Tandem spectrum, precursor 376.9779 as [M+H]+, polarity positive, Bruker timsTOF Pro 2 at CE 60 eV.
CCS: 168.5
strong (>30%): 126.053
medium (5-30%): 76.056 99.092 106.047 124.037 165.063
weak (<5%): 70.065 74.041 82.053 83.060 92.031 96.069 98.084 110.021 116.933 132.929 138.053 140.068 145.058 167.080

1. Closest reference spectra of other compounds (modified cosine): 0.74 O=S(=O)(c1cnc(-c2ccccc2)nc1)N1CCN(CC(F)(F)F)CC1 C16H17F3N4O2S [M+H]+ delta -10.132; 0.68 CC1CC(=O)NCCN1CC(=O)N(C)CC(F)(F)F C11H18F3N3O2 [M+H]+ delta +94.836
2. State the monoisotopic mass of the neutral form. 375.9704
3. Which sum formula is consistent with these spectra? C10H12BrF3N2O3S
4. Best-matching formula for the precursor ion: C10H13BrF3N2O3S+
5. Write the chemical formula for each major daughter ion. 165.063 C6H8F3N2+, 126.053 C4H7F3N+, 124.037 C4H5F3N+, 106.047 C4H6F2N+, 99.092 C5H11N2+
6. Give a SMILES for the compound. O=S(=O)(c1ccc(Br)o1)N1CCN(CC(F)(F)F)CC1
